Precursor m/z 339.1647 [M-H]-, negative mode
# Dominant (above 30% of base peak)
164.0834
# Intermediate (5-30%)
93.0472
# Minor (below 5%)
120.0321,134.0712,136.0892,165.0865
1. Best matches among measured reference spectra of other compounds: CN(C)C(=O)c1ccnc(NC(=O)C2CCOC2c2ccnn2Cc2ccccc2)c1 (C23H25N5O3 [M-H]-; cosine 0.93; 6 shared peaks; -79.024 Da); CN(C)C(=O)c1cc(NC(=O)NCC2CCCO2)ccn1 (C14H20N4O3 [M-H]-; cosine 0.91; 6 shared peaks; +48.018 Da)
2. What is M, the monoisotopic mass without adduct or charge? 340.1711
3. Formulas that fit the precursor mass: C16H22F2N4O2 (+2.6 ppm), C16H25FN4OS (-3.9 ppm), C17H31Cl2FO (-4.8 ppm), C15H32O4S2 (-6.5 ppm), C11H20F4N8 (-8.0 ppm); 41 CHNOPSFCl formulas within 10 ppm
4. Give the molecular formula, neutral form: C16H22F2N4O2
5. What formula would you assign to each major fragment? 164.0834 C8H10N3O-
6. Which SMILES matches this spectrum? CN(C)C(=O)c1ccnc(NC(=O)NCCC2CCC(F)(F)C2)c1
7. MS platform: Bruker timsTOF Pro 2
8. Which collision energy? 40 eV
9. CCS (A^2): 185.9
